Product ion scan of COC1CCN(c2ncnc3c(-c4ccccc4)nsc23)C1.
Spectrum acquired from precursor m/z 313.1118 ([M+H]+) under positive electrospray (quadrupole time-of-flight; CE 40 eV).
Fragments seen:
|mass/charge|rel. int. (%)|assignment|
|-----|-----|-----|
|138.0125|16|C5H4N3S+|
|178.0437|18||
|212.0287|7|C11H6N3S+|
|214.0432|9|C11H8N3S+|
|241.0547|49|C12H9N4S+|
|243.0485|17||
|253.0544|42|C13H9N4S+|
|254.0527|23||
|258.0703|8||
|264.0594|18|C15H10N3S+|
|265.0646|9||
|269.0498|34|C13H9N4OS+|
|270.0568|25|C13H10N4OS+|
|281.0857|86|C15H13N4S+|
|285.0808|62|C14H13N4OS+|
|313.1120|100|C16H17N4OS+|
